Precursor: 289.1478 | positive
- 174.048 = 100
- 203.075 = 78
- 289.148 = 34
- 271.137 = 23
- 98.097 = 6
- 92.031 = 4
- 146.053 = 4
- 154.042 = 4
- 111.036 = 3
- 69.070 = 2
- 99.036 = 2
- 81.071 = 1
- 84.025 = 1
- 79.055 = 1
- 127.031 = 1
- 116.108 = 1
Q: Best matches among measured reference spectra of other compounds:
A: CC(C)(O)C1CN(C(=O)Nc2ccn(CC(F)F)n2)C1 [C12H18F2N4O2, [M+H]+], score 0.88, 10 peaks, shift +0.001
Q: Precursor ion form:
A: [M+H]+
Q: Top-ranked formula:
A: C12H18F2N4O2
Q: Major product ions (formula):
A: 271.137 C12H17F2N4O+; 203.075 C7H9F2N4O+; 174.048 C6H6F2N3O+
Q: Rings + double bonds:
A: 5
Q: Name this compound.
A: N-[1-(2,2-difluoroethyl)-1H-pyrazol-4-yl]-3-(2-hydroxypropan-2-yl)azetidine-1-carboxamide
Q: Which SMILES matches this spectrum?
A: c1nn(CC(F)F)cc1NC(=O)N1CC(C(C)(C)O)C1
Q: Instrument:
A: Bruker timsTOF Pro 2
Q: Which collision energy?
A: 20/40/60 eV combined
Q: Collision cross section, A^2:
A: 168.4
